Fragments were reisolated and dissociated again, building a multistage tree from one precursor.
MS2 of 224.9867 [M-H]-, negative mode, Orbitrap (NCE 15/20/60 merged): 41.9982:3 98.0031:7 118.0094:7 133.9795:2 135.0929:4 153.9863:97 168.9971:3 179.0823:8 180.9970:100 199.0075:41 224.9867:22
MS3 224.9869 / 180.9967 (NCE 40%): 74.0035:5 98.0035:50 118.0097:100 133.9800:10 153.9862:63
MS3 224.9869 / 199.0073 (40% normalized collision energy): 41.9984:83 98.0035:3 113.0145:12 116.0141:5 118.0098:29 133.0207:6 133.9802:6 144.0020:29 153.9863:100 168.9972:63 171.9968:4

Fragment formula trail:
C9H3ClFN2O2-, minus CO2 gives C8H3ClFN2-
Formula: C9H4ClFN2O2
Smiles: c1(F)cc2nc(C(=O)O)ncc2cc1Cl
